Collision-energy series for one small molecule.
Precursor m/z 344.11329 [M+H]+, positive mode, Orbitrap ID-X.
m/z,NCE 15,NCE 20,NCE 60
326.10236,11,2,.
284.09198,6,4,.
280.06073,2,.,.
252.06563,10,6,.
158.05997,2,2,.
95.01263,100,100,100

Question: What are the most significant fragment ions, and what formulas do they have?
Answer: 326.10236 C18H16NO5+; 252.06563 C15H10NO3+; 95.01263 C5H3O2+
Question: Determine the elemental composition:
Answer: C18H17NO6
Question: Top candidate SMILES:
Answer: CCOC(=O)CN1C(=O)C(O)(CC(=O)c2ccco2)c2ccccc21
